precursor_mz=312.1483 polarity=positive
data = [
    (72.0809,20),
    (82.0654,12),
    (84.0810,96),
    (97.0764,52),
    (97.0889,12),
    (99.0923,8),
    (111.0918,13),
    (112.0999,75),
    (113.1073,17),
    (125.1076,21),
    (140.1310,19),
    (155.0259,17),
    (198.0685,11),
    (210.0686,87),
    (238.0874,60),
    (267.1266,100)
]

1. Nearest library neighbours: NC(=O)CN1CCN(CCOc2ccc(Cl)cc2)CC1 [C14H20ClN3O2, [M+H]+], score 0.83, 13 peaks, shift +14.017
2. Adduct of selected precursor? [M+H]+
3. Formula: C15H22ClN3O2
4. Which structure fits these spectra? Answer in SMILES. CC(C(N)=O)N1CCN(CCOc2ccc(Cl)cc2)CC1
5. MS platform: Bruker timsTOF Pro 2
6. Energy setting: 40 eV
